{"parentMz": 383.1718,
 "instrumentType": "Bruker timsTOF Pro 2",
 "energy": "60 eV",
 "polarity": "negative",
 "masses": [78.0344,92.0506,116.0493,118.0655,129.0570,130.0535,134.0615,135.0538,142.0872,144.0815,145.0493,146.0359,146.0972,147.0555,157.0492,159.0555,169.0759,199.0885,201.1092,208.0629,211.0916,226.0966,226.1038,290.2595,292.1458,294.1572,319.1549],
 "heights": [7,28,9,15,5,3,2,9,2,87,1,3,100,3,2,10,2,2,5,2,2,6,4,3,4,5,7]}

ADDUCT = [M+HCOO]-
FORMULA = C19H22N4O2
SMILES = NC(=O)Nc1cccc(C(=O)N2CCC(Cc3cccnc3)CC2)c1
NAME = (3-{4-[(pyridin-3-yl)methyl]piperidine-1-carbonyl}phenyl)urea
